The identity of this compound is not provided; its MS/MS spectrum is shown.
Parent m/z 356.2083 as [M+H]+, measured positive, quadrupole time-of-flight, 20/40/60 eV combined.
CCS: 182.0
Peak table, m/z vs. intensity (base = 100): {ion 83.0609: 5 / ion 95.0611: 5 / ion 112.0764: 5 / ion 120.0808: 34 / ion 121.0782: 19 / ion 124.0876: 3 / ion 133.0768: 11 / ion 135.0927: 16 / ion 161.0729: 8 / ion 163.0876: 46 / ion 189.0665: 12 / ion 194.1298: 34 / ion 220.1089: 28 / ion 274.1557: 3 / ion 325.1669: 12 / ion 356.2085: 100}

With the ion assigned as [M+H]+, the free molecule has mass 356.2083 - 1.0073 = 355.2010.
Elemental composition C19H25N5O2 (+0.6 ppm, RDBE 10), picked from 32 formulas within 10 ppm.
Product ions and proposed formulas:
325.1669 C18H21N4O2+, loss of methylamine (CH5N)
220.1089 C11H14N3O2+, loss of C8H12N2
194.1298 C10H16N3O+, loss of C9H10N2O
163.0876 C9H11N2O+, loss of C10H15N3O
135.0927 C8H11N2+, loss of C11H15N3O2
121.0782 C7H9N2+, loss of C12H17N3O2
120.0808 C8H10N+, loss of C11H16N4O2
Observed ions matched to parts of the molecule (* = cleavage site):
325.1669 *C(=O)CCC(C(=O)NCc1cnc(C)cc1C)C(*)c1nccn1C
220.1089 *C(=O)C1CCC(=O)N(C)C1c1nccn1C
194.1298 *C1CCC(=O)N(C)C1c1nccn1C
163.0876 *C(=O)NCc1cnc(C)cc1C
With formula C19H25N5O2, the structure that explains the spectrum is c1c(C)ncc(CNC(=O)C2CCC(=O)N(C)C2c2nccn2C)c1C.
